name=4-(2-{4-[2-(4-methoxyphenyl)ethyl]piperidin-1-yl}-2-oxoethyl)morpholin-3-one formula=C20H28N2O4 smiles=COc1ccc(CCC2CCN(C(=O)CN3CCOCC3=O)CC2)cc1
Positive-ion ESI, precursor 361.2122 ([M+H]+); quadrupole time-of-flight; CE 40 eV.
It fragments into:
strong (>30%): 86.061 [C4H8NO+] 114.056 [C5H8NO2+] 220.170 [C14H22NO+]
medium (5-30%): 142.050 [C6H8NO3+]
weak (<5%): 121.065 [C8H9O+] 147.081 [C10H11O+]
